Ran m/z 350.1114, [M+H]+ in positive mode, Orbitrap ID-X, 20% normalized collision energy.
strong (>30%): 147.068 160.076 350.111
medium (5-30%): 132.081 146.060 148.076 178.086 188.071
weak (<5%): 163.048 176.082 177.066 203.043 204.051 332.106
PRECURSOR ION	C17H15F3N3O2+
FORMULA	C17H14F3N3O2
RDBE	11
NAME	EiM08-38345
SMILES	Cn1ccc2c(OCC(=O)Nc3ccc(C(F)(F)F)nc3)cccc21
